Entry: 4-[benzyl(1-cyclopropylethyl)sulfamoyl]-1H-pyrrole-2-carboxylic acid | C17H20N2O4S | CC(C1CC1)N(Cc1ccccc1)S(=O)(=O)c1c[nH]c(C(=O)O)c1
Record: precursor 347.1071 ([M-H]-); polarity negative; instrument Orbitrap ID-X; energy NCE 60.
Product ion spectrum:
mass/charge: 64.019,65.027,66.034,68.014,79.957,81.021,128.988
Relative: 8,5,21,3,5,100,63
ann: C4H2N-,C4H3N-,C4H4N-,-,O3S-,C4H3NO-,C4H3NO2S-
